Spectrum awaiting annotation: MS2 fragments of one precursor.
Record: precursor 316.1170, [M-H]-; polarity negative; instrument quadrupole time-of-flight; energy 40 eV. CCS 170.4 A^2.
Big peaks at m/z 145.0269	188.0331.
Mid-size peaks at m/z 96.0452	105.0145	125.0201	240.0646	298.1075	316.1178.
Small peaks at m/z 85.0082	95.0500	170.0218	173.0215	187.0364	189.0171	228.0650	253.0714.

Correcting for [M-H]-, the parent compound comes out at 316.1170 + 1.0073 = 317.1243 Da.
For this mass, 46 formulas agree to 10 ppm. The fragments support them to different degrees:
C15H18F3NO3 +1.3 ppm, 99%
C13H15N7O3 +2.0 ppm, 93%
C12H19N3O7 +6.2 ppm, 91%
In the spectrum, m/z 105.0145 is attributed to C7H2F- from C15H18F3NO3, which C13H15N7O3 cannot reproduce.
C15H18F3NO3 (+1.3 ppm, RDBE 6) gives the best fit to the product ions.
Explained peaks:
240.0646 C12H9F3NO-, loss of C3H8O2
188.0331 C8H5F3NO-, loss of C7H12O2
145.0269 C7H4F3-, loss of C8H13NO3
125.0201 C7H3F2-, loss of C8H14FNO3
105.0145 C7H2F-, loss of C8H15F2NO3
Cleaved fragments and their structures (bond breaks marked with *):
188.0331 *NC(=O)c1ccc(F)c(C(F)F)c1
145.0269 *c1ccc(F)c(C(F)F)c1
Result: 3-(difluoromethyl)-4-fluoro-N-[4-(2-hydroxyethyl)oxan-4-yl]benzamide | C15H18F3NO3 | O=C(NC1(CCO)CCOCC1)c1ccc(F)c(C(F)F)c1
